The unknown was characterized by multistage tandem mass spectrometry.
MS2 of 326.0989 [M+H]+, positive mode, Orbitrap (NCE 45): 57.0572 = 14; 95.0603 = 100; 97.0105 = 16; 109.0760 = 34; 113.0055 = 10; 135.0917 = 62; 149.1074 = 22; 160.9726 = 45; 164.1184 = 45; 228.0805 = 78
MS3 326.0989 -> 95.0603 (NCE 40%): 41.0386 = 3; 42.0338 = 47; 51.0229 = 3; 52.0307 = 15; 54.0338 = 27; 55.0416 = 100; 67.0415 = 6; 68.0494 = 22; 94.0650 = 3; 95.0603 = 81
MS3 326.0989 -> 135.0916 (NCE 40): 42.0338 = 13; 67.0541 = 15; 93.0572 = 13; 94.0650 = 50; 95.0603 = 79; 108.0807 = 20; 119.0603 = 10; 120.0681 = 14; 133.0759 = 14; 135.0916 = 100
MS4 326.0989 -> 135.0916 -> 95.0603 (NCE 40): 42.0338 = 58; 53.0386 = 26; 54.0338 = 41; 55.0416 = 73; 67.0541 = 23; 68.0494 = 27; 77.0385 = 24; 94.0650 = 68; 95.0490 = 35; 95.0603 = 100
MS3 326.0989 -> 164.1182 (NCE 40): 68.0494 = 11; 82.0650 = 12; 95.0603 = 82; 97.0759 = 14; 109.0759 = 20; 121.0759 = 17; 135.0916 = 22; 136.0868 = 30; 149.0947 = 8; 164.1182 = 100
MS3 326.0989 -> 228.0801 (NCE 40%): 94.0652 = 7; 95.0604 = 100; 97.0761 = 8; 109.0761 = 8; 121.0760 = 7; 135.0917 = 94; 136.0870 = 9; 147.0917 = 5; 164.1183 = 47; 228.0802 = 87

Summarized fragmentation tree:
C14H20N3O2S2+ -(C9H13NO2S2)-> C5H7N2+
C14H20N3O2S2+ -(C6H9NO2S2)-> C8H11N2+ -(C3H4)-> C5H7N2+
C14H20N3O2S2+ -(C5H6O2S2)-> C9H14N3+
C14H20N3O2S2+ -(C5H6S)-> C9H14N3O2S+
formula: C14H19N3O2S2
smiles: Cc1ccc(S(=O)(=O)N2CCCC(c3ccn(C)n3)C2)s1
